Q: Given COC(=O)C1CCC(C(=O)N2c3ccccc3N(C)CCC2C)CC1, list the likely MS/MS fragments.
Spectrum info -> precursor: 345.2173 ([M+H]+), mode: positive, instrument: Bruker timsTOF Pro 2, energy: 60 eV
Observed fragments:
[81.0703,1000] [C6H9+]|[135.0920,348] [C8H11N2+]|[79.0548,286] [C6H7+]|[119.0608,205] [C7H7N2+]|[120.0681,163] [C7H8N2+]|[133.0764,96] [C8H9N2+]|[147.0920,59] [C9H11N2+]|[77.0392,54] [C6H5+]
Ion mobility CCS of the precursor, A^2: 180.6
